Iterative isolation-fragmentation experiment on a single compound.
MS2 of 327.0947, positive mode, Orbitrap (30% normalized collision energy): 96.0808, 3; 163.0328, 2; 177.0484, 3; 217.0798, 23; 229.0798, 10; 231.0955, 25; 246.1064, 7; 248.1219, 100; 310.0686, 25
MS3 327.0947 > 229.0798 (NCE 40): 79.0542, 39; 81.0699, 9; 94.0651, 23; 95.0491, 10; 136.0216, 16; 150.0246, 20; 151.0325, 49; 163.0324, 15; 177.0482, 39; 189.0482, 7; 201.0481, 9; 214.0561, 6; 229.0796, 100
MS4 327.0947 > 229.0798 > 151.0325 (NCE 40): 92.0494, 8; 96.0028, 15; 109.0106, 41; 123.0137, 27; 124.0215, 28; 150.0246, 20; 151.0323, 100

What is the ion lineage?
C13H19N4O2S2+ -(H6N2O2S)-> C13H13N2S+ -(C6H6)-> C7H7N2S+
- Precursor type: [M+H]+
- Give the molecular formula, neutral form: C13H18N4O2S2
- Connectivity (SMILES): NS(=O)(=O)NCC1CCCN(c2nc3ccccc3s2)C1
